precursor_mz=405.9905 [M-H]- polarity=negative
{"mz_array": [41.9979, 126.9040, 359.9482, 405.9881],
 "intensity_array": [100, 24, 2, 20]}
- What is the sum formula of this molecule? C12H14IN3O5
- formula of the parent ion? C12H13IN3O5-
- Peak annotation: 41.9979 CNO-
- Characteristic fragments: 41.9979 = cyanate
- Putative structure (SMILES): CCOC(=O)C(N1CCCC1=O)n1cc(I)c(=O)[nH]c1=O
- Which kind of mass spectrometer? Orbitrap ID-X
- CE: NCE 20/30/60 merged
